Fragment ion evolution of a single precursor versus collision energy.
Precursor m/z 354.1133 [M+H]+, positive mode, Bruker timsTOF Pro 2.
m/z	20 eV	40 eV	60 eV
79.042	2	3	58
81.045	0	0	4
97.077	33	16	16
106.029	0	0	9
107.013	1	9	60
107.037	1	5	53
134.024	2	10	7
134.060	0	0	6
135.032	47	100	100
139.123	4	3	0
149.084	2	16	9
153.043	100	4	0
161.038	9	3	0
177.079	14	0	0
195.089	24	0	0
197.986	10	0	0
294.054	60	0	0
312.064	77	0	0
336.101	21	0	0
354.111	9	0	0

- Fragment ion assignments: 336.101 C15H18N3O4S+, 312.064 C12H14N3O5S+, 294.054 C12H12N3O4S+, 177.079 C10H11NO2+, 149.084 C9H11NO+, 135.032 C7H5NO2+, 134.024 C7H4NO2+, 107.037 C6H5NO+
- Give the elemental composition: C15H19N3O5S
- Best-matching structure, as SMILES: Cc1cnn(C)c1S(=O)(=O)Nc1cccc(C(=O)O)c1OC(C)C
- Annotated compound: 3-(1,4-dimethyl-1H-pyrazole-5-sulfonamido)-2-(propan-2-yloxy)benzoic acid
